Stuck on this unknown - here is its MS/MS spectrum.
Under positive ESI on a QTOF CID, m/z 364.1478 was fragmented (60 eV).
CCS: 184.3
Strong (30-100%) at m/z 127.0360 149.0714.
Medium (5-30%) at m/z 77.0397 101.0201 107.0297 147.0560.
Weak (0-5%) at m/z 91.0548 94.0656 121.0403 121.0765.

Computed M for [M+H]+: 364.1478 - 1.0073 = 363.1405
Of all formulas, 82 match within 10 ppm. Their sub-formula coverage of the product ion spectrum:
C15H20F3N3O4 -0.2 ppm, 100%
C10H18FN9O5 -2.7 ppm, 100%
C18H19F2N3O3 +3.0 ppm, 100%
No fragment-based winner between C18H19F2N3O3 and C15H20F3N3O4; C18H19F2N3O3 is assigned (+3.0 ppm, RDBE 10).
How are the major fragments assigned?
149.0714 C8H9N2O+, loss of C10H11F2NO2
127.0360 C7H5F2+, loss of C11H15N3O3
107.0297 C7H4F+, loss of C11H16FN3O3
Our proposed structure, O=C(O)CCN(Cc1ccc(F)c(F)c1)C(=O)c1n[nH]c2c1CCCC2, matches the formula C18H19F2N3O3.
